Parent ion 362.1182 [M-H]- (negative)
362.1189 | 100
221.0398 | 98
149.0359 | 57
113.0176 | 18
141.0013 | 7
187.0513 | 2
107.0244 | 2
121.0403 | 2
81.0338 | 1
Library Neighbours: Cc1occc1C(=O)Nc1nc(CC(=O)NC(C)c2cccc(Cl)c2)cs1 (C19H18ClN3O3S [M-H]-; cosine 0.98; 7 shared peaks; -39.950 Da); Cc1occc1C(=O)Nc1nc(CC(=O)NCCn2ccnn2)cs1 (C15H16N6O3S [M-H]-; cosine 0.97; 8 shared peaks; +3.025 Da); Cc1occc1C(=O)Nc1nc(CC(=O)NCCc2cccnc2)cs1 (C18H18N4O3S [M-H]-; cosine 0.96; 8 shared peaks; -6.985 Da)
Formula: C17H21N3O4S
Smiles: Cc1occc1C(=O)Nc1nc(CC(=O)NC(C)C2CCOC2)cs1
Instrument: Bruker timsTOF Pro 2
Collision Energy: stepped 20/40/60 eV
Ccs: 186.7
